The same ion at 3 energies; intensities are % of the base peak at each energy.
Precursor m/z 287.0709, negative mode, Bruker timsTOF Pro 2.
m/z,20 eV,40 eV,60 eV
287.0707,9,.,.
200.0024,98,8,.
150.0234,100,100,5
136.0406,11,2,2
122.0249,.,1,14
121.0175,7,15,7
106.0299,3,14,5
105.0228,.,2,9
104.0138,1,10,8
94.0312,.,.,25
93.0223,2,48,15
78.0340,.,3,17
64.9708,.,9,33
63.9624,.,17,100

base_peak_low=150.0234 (C4H8NO3S-); base_peak_high=63.9624 (O2S-)
- Precursor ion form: [M-H]-
- Which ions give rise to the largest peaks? 200.0024 C7H6NO4S-, 150.0234 C4H8NO3S-, 136.0406 C7H6NO2-, 122.0249 C6H4NO2-, 121.0175 C6H3NO2-, 106.0299 C6H4NO-, 104.0138 C6H2NO-, 94.0312 C5H4NO-
- Formula: C11H16N2O5S
- Translate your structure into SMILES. c1(OC)cccc(NS(=O)(=O)N2CCOCC2)c1O
